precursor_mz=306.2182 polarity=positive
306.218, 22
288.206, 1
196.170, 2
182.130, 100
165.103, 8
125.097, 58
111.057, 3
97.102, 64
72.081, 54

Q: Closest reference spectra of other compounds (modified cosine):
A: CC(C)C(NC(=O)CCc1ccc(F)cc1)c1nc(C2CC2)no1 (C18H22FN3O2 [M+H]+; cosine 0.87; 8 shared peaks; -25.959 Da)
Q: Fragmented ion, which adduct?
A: [M+H]+
Q: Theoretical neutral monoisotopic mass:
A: 305.2103
Q: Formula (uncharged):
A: C17H27N3O2
Q: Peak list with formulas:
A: 182.130 C9H16N3O+; 165.103 C9H13N2O+; 125.097 C8H13O+; 97.102 C7H13+; 72.081 C4H10N+
Q: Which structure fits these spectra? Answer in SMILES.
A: CC(C)C(NC(=O)CC1CCCCC1)c1nc(C2CC2)no1
Q: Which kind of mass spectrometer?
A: Bruker timsTOF Pro 2
Q: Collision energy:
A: 20 eV
Q: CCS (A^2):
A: 178.5
